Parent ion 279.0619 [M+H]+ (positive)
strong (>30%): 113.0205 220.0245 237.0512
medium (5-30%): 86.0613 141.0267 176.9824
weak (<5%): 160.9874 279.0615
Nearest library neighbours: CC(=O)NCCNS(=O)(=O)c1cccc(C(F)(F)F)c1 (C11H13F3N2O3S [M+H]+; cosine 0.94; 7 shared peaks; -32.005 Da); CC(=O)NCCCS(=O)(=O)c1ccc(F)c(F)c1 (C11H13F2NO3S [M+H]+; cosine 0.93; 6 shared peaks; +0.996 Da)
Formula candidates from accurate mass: C18H8F2O (+1.1 ppm), C10H15O7P (-3.3 ppm), C10H12F2N2O3S (+3.4 ppm), C10H15ClF4S (+9.8 ppm); 54 CHNOPSFCl formulas within 10 ppm
Determine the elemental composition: C10H12F2N2O3S
Main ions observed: 237.0512 C8H11F2N2O2S+; 220.0245 C8H8F2NO2S+; 176.9824 C6H3F2O2S+; 113.0205 C6H3F2+; 86.0613 C4H8NO+
Can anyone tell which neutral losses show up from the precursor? C2H2O (ketene) to 237.0512
Proposed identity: N-[2-(3,4-difluorobenzenesulfonamido)ethyl]acetamide
Proposed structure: CC(=O)NCCNS(=O)(=O)c1ccc(F)c(F)c1
Instrument: Bruker timsTOF Pro 2
Energy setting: stepped 20/40/60 eV
CCS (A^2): 158.8
